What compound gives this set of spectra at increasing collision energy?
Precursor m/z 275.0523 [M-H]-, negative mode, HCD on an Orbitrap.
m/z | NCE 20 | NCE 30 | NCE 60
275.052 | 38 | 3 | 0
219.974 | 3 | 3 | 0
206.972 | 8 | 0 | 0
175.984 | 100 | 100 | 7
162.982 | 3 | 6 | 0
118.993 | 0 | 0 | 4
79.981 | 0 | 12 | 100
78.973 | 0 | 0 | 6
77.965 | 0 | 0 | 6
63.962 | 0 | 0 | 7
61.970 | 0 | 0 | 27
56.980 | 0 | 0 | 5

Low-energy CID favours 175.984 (C5H6NO2S2-), whereas high-energy CID favours 79.981 (H2NO2S-).
What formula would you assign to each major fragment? 175.984 C5H6NO2S2-, 79.981 H2NO2S-, 61.970 NOS-. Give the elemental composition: C10H16N2O3S2. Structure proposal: CCC(C)NC(=O)c1cc(S(N)(=O)=O)c(C)s1.
